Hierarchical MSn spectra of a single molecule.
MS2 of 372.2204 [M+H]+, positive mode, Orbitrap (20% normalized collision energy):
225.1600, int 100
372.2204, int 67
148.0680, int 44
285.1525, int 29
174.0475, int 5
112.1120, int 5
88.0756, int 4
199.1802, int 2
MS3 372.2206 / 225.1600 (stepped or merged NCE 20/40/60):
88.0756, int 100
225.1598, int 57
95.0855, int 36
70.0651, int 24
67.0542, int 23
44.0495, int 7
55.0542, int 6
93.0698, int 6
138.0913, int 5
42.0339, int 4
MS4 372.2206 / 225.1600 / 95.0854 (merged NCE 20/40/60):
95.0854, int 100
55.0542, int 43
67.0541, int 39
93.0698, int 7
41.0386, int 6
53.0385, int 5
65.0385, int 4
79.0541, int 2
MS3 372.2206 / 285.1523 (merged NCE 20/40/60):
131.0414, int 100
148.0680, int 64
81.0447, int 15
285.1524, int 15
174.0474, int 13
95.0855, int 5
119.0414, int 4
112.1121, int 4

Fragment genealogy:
C17H28F2N5O2+, minus C5H7F2N3 gives C12H21N2O2+, minus C5H10N2O2 gives C7H11+
C17H28F2N5O2+, minus C4H9NO gives C13H19F2N4O+
- Best-fit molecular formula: C17H27F2N5O2
- Annotated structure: O=C(NCc1nccn1C(F)F)NCC1(N2CCOCC2)CCCCC1
- Name: 3-{[1-(difluoromethyl)-1H-imidazol-2-yl]methyl}-1-{[1-(morpholin-4-yl)cyclohexyl]methyl}urea
